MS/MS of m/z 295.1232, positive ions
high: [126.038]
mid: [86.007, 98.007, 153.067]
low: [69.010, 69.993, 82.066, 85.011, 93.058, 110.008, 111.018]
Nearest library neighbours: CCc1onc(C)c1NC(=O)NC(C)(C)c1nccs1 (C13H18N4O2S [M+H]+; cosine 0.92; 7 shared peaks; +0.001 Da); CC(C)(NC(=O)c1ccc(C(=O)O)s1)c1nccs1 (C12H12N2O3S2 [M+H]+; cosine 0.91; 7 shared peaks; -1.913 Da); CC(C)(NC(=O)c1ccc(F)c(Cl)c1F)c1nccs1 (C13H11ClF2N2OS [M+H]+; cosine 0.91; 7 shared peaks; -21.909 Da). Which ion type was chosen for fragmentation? [M+H]+. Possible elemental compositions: C21H14N2 (+0.8 ppm), C14H24Cl2O2 (+2.0 ppm), C13H18N4O2S (+3.0 ppm); 32 CHNOPSFCl formulas within 10 ppm. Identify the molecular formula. C13H18N4O2S. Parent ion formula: C13H19N4O2S+. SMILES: CC(C)c1cc(NC(=O)NC(C)(C)c2nccs2)no1. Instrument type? Bruker timsTOF Pro 2. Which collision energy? 60 eV. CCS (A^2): 170.5.
